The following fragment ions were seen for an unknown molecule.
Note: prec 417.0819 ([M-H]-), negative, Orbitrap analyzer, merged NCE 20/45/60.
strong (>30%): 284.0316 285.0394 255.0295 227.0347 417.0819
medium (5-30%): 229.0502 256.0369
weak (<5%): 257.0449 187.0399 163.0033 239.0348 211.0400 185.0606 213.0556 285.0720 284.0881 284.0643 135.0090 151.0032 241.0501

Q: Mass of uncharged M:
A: 418.0900
Q: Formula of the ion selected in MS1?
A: C20H17O10-
Q: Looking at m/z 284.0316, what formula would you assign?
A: C15H8O6-
Q: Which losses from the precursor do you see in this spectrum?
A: C5H8O4 (an anhydropentose) to 285.0394
Q: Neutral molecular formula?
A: C20H18O10
Q: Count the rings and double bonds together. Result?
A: 12
Q: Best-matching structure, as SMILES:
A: O=c1c(OC2OC(CO)C(O)C2O)c(-c2ccc(O)cc2)oc2cc(O)cc(O)c12
Q: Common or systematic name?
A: Juglanin
Q: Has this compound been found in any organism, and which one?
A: Rosa gallica, Polygonum aviculare, Phlebodium decumanum and others
